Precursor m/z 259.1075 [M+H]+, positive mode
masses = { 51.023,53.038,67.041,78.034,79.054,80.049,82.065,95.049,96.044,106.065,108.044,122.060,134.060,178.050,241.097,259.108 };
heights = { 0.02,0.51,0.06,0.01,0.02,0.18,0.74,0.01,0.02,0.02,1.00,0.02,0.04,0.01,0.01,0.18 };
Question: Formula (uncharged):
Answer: C14H14N2O3
Question: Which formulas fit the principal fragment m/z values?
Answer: 134.060 C8H8NO+; 108.044 C6H6NO+; 82.065 C5H8N+; 80.049 C5H6N+; 67.041 C4H5N+
Question: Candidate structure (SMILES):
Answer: Cc1cc(NC(=O)c2cccn2C)ccc1C(=O)O
Question: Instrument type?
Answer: Orbitrap ID-X, MSn scans merged into one pseudo-MS2
Question: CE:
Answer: NCE 20/30/40/60 merged
